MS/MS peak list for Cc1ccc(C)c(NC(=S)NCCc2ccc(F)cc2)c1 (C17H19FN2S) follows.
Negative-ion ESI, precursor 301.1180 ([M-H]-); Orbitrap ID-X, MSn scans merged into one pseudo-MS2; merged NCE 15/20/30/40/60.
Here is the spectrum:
57.9753 146 CNS-
120.0813 511 C8H10N-
145.0769 271
179.0639 125 C9H11N2S-
180.0284 56 C9H7FNS-
301.1169 999 C17H18FN2S-
